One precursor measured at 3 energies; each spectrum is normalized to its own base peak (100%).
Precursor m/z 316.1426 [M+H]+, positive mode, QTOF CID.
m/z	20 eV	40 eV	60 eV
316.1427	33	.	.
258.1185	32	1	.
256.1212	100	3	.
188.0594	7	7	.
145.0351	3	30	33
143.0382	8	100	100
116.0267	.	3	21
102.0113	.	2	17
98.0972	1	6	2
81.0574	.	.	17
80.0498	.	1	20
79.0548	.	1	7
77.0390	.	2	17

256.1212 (C12H19ClN3O+) rules the low-energy spectrum, and 143.0382 (C6H8ClN2+) rules the high-energy one.
1. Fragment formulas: 256.1212 C12H19ClN3O+, 143.0382 C6H8ClN2+, 81.0574 C5H7N+, 80.0498 C5H6N+, 77.0390 C6H5+
2. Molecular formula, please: C14H22ClN3O3
3. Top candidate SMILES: COC(=O)C(NC(=O)Cn1nc(C)c(Cl)c1C)C(C)(C)C
4. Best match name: methyl 2-[2-(4-chloro-3,5-dimethyl-1H-pyrazol-1-yl)acetamido]-3,3-dimethylbutanoate
